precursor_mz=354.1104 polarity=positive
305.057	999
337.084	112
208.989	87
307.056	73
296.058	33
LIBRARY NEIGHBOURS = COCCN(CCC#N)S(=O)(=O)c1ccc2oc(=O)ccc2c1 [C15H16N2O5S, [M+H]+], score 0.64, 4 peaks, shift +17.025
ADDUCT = [M+NH4]+
FORMULA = C13H15F3N2O3S
FRAGMENTS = 337.084 C13H16F3N2O3S+, 305.057 C12H12F3N2O2S+, 296.058 C11H13F3NO3S+, 208.989 C7H4F3O2S+
GROUPS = methoxy; nitrile; sulfonamide; benzene ring; trifluoromethyl
SMILES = COCCN(CCC#N)S(=O)(=O)c1cccc(C(F)(F)F)c1
NAME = N-(2-cyanoethyl)-N-(2-methoxyethyl)-3-(trifluoromethyl)benzene-1-sulfonamide
INSTRUMENT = Bruker timsTOF Pro 2
COLLISION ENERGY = 20 eV
CCS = 176.6
